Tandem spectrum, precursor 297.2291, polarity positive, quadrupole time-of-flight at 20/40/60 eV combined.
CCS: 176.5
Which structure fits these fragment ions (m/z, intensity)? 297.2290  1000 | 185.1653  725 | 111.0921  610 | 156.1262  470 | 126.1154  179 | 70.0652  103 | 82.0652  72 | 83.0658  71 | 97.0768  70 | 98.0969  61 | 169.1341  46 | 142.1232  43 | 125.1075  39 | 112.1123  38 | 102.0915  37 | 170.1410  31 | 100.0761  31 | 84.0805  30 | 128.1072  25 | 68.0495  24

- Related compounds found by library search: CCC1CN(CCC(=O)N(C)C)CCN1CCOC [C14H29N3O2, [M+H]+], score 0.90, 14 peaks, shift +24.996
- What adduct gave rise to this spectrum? [M+H]+
- Molecular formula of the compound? C15H28N4O2
- Assigned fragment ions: 185.1653 C10H21N2O+; 156.1262 C8H16N2O+; 126.1154 C7H14N2+; 111.0921 C6H11N2+; 98.0969 C6H12N+; 97.0768 C5H9N2+; 82.0652 C5H8N+; 70.0652 C4H8N+
- Proposed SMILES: CCCc1nc(CN2CCN(CCOC)C(CC)C2)no1
